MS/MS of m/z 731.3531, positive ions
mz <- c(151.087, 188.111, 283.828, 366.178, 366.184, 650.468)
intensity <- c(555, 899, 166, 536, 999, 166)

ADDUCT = [2M+H]+
FORMULA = C21H23N3O3
SMILES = C1(C)(C(=O)N2CCOc3nc(C)ccc32)CCCN1C(=O)c1ccccc1
NAME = 1-benzoyl-2-methyl-2-{6-methyl-1H,2H,3H-pyrido[2,3-b][1,4]oxazine-1-carbonyl}pyrrolidine
INSTRUMENT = Bruker timsTOF Pro 2
COLLISION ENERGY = 60 eV
CCS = 248.7
